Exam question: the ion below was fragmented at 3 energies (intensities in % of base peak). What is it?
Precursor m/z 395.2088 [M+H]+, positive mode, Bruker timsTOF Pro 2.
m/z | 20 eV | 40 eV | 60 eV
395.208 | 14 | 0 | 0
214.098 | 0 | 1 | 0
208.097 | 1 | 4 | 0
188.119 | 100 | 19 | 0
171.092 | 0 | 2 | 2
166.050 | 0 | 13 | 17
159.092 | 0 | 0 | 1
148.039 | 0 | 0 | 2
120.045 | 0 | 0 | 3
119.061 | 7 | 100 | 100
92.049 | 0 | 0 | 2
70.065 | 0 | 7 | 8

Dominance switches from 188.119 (C11H14N3+) to 119.061 (C7H7N2+) across the collision energy range.
1. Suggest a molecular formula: C22H26N4O3
2. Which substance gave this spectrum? propan-2-yl 5-[2-(1H-1,3-benzodiazol-2-yl)pyrrolidine-1-carbonyl]-2,4-dimethyl-1H-pyrrole-3-carboxylate
3. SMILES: Cc1[nH]c(C(=O)N2CCCC2c2nc3ccccc3[nH]2)c(C)c1C(=O)OC(C)C
